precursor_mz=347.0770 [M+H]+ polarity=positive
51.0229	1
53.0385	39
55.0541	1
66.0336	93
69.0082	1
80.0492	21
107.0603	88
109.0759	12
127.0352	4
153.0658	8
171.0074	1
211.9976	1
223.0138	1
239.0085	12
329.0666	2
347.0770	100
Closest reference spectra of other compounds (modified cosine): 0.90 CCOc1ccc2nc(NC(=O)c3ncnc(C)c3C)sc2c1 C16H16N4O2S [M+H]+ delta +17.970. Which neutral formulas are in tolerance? C16H12F2N4OS (-0.8 ppm), C10H15Cl2F3N6 (+2.9 ppm), C12H19N4O2PS2 (+2.9 ppm), C15H16F2O5S (+3.1 ppm), C8H11ClF4N8O (+4.8 ppm); 60 CHNOPSFCl formulas within 5 ppm. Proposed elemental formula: C16H12F2N4OS. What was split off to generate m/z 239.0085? C6H8N2. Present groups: amide; benzene ring; thiazole; pyrimidine; aryl fluoride. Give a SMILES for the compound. Cc1ncnc(C(=O)Nc2nc(-c3ccc(F)cc3F)cs2)c1C. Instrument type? Orbitrap ID-X, MSn scans merged into one pseudo-MS2. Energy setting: merged NCE 20/40/45/60.
